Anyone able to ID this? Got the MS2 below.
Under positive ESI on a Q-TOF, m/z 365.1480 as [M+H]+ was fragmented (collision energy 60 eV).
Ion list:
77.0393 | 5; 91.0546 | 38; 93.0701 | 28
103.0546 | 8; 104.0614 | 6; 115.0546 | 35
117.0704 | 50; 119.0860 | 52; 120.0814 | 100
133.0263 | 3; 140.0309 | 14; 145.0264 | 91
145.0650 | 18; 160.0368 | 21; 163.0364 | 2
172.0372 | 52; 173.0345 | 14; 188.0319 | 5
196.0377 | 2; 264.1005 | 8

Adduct [M+H]+ -> M = 365.1480 - 1.0073 = 364.1407 Da
Within 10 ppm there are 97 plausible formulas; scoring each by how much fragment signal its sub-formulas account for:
C14H17FN8O3 -0.1 ppm, 100%
C15H21N6O3P -1.5 ppm, 100%
C16H21ClN6O2 -2.0 ppm, 100%
C19H19F3N2O2 +2.4 ppm, 100%
C17H16N8O2 +3.0 ppm, 100%
Product-ion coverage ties C19H19F3N2O2 with C17H16N8O2; formula assigned as C19H19F3N2O2 (+2.4 ppm, RDBE 10).
Candidate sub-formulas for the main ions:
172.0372 C8H5F3N+, loss of C11H15NO2
145.0264 C7H4F3+, loss of C12H16N2O2
119.0860 C9H11+, loss of C10H9F3N2O2
117.0704 C9H9+, loss of C10H11F3N2O2
115.0546 C9H7+, loss of C10H13F3N2O2
93.0701 C7H9+, loss of C12H11F3N2O2
91.0546 C7H7+, loss of C12H13F3N2O2; benzyl/tropylium
What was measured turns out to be CC(=O)NC(CC(=O)Nc1ccc(C(F)(F)F)cc1)c1ccc(C)cc1, i.e. C19H19F3N2O2.
